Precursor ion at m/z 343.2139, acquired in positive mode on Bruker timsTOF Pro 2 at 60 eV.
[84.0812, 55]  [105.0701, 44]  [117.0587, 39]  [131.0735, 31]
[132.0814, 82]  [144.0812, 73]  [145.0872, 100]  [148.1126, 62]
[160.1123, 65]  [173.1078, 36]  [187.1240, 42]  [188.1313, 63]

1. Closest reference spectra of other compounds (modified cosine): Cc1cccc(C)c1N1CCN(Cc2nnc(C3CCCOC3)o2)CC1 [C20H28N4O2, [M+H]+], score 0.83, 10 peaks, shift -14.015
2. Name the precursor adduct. [M+H]+
3. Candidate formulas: C19H26N4O2 (+3.1 ppm), C24H26N2 (-8.7 ppm), C9H30N10S2 (-8.8 ppm); 32 CHNOPSFCl formulas within 10 ppm
4. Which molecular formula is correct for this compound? C19H26N4O2
5. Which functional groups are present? amide; tertiary amine; aniline nitrogen; benzene ring; piperazine
6. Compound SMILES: Cc1ccc(C)c(N2CCN(C(C)C(=O)Nc3cc(C)no3)CC2)c1
7. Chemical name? 2-[4-(2,5-dimethylphenyl)piperazin-1-yl]-N-(3-methyl-1,2-oxazol-5-yl)propanamide
